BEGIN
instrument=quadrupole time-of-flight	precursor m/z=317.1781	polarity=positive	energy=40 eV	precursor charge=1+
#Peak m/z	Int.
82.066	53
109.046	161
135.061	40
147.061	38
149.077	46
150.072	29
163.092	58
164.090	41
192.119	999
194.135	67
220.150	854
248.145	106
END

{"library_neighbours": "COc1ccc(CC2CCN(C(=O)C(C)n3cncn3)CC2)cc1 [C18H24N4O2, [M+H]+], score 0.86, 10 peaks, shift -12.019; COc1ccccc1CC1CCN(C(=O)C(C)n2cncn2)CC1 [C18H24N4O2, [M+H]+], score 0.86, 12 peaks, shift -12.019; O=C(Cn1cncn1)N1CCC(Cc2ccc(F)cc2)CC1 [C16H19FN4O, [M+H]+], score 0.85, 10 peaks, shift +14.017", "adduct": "[M+H]+", "candidate_formulas": "C9H23ClF2N8 (+1.9 ppm), C17H21FN4O (+2.8 ppm), C13H26F2O6 (+3.4 ppm); 24 CHNOPSFCl formulas within 10 ppm", "formula": "C17H21FN4O", "diagnostic_ions": "109.046 = fluorobenzyl", "name": "1-{4-[(4-fluorophenyl)methyl]piperidin-1-yl}-2-(1H-1,2,4-triazol-1-yl)propan-1-one", "smiles": "c1ncn(C(C)C(=O)N2CCC(Cc3ccc(F)cc3)CC2)n1"}
